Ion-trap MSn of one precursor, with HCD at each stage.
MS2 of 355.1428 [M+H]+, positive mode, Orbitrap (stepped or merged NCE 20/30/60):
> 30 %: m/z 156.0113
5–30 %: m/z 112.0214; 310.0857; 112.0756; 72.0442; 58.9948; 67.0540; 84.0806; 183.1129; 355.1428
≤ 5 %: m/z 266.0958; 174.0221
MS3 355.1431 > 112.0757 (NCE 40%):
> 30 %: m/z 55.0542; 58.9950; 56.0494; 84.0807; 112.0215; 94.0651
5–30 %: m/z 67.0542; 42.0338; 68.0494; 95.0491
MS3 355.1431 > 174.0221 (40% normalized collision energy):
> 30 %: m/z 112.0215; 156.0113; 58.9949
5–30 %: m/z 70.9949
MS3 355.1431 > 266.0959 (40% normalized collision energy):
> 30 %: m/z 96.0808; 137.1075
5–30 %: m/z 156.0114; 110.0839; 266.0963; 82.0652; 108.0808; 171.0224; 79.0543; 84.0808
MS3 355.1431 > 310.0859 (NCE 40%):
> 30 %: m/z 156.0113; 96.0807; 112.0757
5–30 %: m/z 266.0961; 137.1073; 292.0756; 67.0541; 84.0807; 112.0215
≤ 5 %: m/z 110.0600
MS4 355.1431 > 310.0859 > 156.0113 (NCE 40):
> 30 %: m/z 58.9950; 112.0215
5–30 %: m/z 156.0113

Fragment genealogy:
C15H23N4O4S+ -(C9H13N3O3S)-> C6H10NO+
C15H23N4O4S+ -(C3H7NO2)-> C12H16N3O2S+
C15H23N4O4S+ -(C2H7N)-> C13H16N3O4S+ -(C7H10N2O2)-> C6H6NO2S+
FORMULA: C15H22N4O4S
SMILES: CC(NC(=O)C1CCN(C(=O)N(C)C)CC1)c1ncc(C(=O)O)s1
